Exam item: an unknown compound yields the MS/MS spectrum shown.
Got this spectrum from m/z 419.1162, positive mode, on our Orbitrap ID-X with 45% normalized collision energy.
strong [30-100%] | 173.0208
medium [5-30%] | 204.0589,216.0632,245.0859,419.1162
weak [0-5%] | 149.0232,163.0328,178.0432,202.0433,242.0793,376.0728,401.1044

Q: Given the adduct [M+H]+, what is the neutral mass? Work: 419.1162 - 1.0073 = 418.1089 Da.
119 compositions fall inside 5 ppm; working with C20H17F3N4OS (+3.4 ppm; RDBE 13).
Diagnostic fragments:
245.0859 C12H13N4S+, loss of C8H5F3O
242.0793 C12H11F3NO+, loss of C8H7N3S
216.0632 C10H9F3NO+, loss of C10H9N3S
204.0589 C10H10N3S+, loss of C10H8F3NO
173.0208 C8H4F3O+, loss of C12H14N4S
Structural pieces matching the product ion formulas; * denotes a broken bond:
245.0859 *N1CCN(c2ccc(-c3cccs3)nn2)CC1
242.0793 *CCN(CC*)C(=O)c1ccc(C(F)(F)F)cc1
173.0208 *C(=O)c1ccc(C(F)(F)F)cc1
With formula C20H17F3N4OS, the structure that explains the spectrum is O=C(c1ccc(C(F)(F)F)cc1)N1CCN(c2ccc(-c3cccs3)nn2)CC1.
Closely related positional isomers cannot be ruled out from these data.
